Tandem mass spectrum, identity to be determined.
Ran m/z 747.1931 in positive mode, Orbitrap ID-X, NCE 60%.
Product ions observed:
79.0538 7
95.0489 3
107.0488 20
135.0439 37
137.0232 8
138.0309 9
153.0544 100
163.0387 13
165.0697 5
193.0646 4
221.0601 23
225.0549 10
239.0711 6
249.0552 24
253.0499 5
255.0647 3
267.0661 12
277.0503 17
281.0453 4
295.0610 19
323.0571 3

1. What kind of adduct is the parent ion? [M+H]+
2. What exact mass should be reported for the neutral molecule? 746.1847
3. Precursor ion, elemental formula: C38H35O16+
4. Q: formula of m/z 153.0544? C8H9O3+
5. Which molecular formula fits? C38H34O16
6. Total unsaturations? 22
7. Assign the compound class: Phenylpropanoids and polyketides > 2-arylbenzofuran flavonoids
8. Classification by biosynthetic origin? Shikimates and Phenylpropanoids; Lignans
9. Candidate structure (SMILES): c1(CC(OC(=O)C=Cc2ccc(O)c3c2C(C(=O)OC(Cc2ccc(O)c(O)c2)C(=O)OC)C(c2ccc(O)c(O)c2)O3)C(=O)OC)ccc(O)c(O)c1
10. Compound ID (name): Dimethyl lithospermate B
11. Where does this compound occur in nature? Salvia przewalskii, Cynoglossum stylosum
